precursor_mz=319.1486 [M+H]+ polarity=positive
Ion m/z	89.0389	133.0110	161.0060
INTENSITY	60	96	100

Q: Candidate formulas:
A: C22H19FO (-2.1 ppm), C17H22N2O2S (+3.5 ppm), C13H22N2O7 (-4.3 ppm), C18H23O3P (+8.9 ppm); 46 CHNOPSFCl formulas within 10 ppm
Q: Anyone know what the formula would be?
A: C17H22N2O2S
Q: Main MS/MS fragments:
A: 161.0060 C9H5OS+, 133.0110 C8H5S+
Q: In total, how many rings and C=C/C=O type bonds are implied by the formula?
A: 8
Q: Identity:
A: 2-[(2R,6S)-4-(1-benzothiophene-3-carbonyl)-2,6-dimethylpiperazin-1-yl]ethan-1-ol
Q: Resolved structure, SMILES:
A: CC1CN(C(=O)c2csc3ccccc23)CC(C)N1CCO
Q: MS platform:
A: Bruker timsTOF Pro 2
Q: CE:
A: 60 eV
Q: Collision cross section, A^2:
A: 176.4
